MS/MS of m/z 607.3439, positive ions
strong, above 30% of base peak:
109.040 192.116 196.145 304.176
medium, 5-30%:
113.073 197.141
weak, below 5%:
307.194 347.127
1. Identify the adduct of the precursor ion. [2M+H]+
2. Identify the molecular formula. C15H21N5O2
3. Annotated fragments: 304.176 C15H22N5O2+; 196.145 C10H18N3O+; 113.073 C5H9N2O+; 109.040 C5H5N2O+
4. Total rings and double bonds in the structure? 8
5. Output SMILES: CCn1cc(OC2CCCC2NC(=O)c2cn[nH]c2C)cn1
6. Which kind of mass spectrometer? Bruker timsTOF Pro 2
7. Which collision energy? stepped 20/40/60 eV
8. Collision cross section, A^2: 239.7
